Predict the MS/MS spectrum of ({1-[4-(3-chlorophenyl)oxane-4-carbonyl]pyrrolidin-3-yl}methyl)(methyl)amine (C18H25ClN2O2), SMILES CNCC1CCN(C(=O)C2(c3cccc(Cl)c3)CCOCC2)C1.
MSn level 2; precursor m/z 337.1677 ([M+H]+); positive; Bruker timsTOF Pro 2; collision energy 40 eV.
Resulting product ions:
125.016 | 0.723; 130.078 | 0.249; 139.032 | 0.375; 142.079 | 0.277; 151.032 | 0.424; 165.047 | 1.000; 177.047 | 0.512; 195.058 | 0.587
CCS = 175.4
